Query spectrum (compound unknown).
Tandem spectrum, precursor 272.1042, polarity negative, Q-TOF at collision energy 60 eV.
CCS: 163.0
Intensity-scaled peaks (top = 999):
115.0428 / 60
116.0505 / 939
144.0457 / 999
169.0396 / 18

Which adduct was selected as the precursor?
[M-H]-
Determine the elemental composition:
C14H15N3O3
What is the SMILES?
C(CCC(N)=O)NC(=O)c1cc2ccccc2[nH]c1=O
